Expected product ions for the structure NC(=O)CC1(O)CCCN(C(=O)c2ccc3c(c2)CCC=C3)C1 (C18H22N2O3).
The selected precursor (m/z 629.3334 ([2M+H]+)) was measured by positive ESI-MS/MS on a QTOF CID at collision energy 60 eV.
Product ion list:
mz <- c(96.0783, 112.0765, 129.0675, 141.1044, 157.0652)
abundance <- c(6, 5, 6, 5, 100)
assignment <- c(NA, "C6H10NO+", "C5H9N2O2+", NA, "C11H9O+")
Ion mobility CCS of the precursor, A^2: 248.1
